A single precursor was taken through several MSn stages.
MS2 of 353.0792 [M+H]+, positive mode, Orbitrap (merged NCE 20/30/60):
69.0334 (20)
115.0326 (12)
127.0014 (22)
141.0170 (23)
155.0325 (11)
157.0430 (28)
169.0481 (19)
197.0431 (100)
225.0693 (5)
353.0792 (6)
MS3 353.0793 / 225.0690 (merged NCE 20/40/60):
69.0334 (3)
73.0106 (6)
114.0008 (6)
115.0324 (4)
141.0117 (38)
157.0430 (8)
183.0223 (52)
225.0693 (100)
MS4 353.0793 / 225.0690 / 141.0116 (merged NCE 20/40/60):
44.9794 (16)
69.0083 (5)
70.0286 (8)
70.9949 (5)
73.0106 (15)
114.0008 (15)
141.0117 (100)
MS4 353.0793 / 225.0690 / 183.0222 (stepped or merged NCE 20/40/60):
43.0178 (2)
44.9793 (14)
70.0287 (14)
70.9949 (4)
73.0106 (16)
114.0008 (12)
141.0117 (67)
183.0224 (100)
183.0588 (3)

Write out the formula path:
C16H18FN2O2S2+, minus C6H5FS gives C10H13N2O2S+, minus C5H8O gives C5H5N2OS+
C16H18FN2O2S2+, minus C6H5FS gives C10H13N2O2S+, minus C3H6 gives C7H7N2O2S+
What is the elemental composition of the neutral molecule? C16H17FN2O2S2. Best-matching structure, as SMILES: CC(=O)c1sc(NC(=O)CCCSc2ccc(F)cc2)nc1C.
